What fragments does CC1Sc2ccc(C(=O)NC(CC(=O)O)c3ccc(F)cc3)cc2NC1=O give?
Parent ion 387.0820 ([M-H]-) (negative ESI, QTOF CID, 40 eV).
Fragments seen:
ions = [(118.0283,10,"C7H4NO-"),(121.0452,19,"C8H6F-"),(124.0229,12,"C6H6NS-"),(134.0048,6),(150.0373,30,"C8H8NS-"),(160.0212,8),(160.0256,5),(165.0346,8),(178.0334,100,"C9H8NOS-"),(221.0393,58,"C10H9N2O2S-"),(300.0751,3),(327.0497,4,"C18H12FO3S-"),(327.0610,20,"C17H12FN2O2S-"),(387.0808,4,"C19H16FN2O4S-")]
Collision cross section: 201.1
